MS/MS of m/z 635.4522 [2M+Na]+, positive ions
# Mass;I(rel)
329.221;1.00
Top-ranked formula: C18H30N2O2. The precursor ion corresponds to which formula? C36H60N4NaO4+. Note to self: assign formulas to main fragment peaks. 329.221 C18H30N2NaO2+. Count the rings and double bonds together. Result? 5. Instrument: Bruker timsTOF Pro 2. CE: stepped 20/40/60 eV. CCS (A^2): 249.9.
